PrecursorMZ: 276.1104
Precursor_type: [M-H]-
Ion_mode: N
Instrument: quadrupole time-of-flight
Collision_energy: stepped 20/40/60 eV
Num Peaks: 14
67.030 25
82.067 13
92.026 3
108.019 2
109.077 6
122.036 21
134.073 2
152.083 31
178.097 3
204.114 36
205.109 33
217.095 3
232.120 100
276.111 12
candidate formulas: C12H15N5O3 (+0.7 ppm), C12H23NO2S2 (+2.4 ppm), C8H19F3N3O2P (+3.5 ppm), C7H15F4N5O2 (+5.4 ppm); 16 CHNOPSFCl formulas within 10 ppm
formula: C12H15N5O3
fragments: 232.120 C11H14N5O-; 152.083 C7H10N3O-; 122.036 C5H4N3O-; 109.077 C6H9N2-; 67.030 C3H3N2-
rdbe: 8
smiles: CCCn1nccc1C(=O)Nc1cnn(CC(=O)O)c1
name: 2-[4-(1-propyl-1H-pyrazole-5-amido)-1H-pyrazol-1-yl]acetic acid
